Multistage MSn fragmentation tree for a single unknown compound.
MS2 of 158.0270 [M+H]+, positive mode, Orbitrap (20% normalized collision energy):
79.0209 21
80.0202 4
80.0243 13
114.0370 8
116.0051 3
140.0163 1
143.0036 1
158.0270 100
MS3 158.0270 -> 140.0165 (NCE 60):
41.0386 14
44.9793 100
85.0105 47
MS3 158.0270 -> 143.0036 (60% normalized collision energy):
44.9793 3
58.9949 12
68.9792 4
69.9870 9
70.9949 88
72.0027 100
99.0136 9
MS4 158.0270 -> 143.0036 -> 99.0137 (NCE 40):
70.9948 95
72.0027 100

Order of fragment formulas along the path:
C6H8NO2S+ -(H2O)-> C6H6NOS+
C6H8NO2S+ -(CH3)-> C5H5NO2S+ -(CO2)-> C4H5NS+
FORMULA	C6H7NO2S
SMILES	CCc1ncsc1C(=O)O
